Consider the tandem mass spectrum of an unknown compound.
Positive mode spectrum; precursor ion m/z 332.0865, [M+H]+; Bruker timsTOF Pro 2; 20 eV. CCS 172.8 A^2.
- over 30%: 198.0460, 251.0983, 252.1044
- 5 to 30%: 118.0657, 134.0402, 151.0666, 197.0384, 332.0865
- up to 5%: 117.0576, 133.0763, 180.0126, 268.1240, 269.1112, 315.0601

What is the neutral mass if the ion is [M+H]+? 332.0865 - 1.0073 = 331.0792 Da.
Within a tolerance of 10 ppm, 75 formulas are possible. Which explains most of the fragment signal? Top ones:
C16H14FN3O2S +0.4 ppm, 98%
C17H18NO2PS -1.1 ppm, 98%
C15H16ClF2NO3 +1.6 ppm, 98%
C15H19ClFNO2S -5.1 ppm, 98%
The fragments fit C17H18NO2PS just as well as C16H14FN3O2S, but the true formula is C16H14FN3O2S (+0.4 ppm, RDBE 11).
Given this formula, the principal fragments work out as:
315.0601 C16H12FN2O2S+, loss of ammonia (H3N)
251.0983 C16H12FN2+, loss of H3NO2S
151.0666 C8H8FN2+, loss of C8H7NO2S
134.0402 C8H5FN+, loss of C8H10N2O2S
118.0657 C8H8N+, loss of C8H7FN2O2S
Cleavage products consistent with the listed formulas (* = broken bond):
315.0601 *S(=O)(=O)c1ccc2c(c1)N(Cc1ccc(F)cc1C#N)CC2
251.0983 *c1ccc2c(c1)N(Cc1ccc(F)cc1C#N)CC2
151.0666 *N(*)Cc1ccc(F)cc1C#N
134.0402 *Cc1ccc(F)cc1C#N
So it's O=S(N)(=O)c1ccc2c(c1)N(Cc1ccc(F)cc1C#N)CC2, which fits C16H14FN3O2S.
